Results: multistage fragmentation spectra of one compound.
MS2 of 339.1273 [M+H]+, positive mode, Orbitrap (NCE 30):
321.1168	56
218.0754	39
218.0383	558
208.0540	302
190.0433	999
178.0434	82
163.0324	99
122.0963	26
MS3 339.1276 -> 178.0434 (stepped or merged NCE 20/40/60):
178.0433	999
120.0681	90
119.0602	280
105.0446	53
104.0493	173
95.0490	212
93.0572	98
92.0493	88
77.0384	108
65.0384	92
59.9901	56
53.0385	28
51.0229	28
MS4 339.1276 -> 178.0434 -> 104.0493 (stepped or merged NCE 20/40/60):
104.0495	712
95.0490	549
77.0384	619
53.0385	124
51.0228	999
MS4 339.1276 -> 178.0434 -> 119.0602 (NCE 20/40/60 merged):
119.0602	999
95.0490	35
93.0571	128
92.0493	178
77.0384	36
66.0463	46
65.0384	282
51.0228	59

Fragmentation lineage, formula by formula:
C18H19N4OS+ -(C10H11NO)-> C8H8N3S+ -(CH2N2S)-> C7H6N+
C18H19N4OS+ -(C10H11NO)-> C8H8N3S+ -(CHNS)-> C7H7N2+
FORMULA	C18H18N4OS
SMILES	n1(-c2ccccc2)cnc(SCC(=O)Nc2ccc(C)cc2C)n1
